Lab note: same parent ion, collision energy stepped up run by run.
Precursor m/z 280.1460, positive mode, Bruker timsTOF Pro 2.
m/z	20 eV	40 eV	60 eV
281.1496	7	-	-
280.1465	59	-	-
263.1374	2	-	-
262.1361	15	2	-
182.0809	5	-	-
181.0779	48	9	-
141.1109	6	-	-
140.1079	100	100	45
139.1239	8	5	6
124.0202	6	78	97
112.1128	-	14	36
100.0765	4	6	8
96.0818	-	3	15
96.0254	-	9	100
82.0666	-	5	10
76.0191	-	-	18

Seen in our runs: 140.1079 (C8H14NO+) tops the low-energy scan, 96.0254 (C5H3FN+) tops the high-energy scan.
{"adduct": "[M+H]+", "formula": "C14H18FN3O2", "smiles": "CC(CNC(=O)c1ccncc1F)N1CCCCC1=O"}
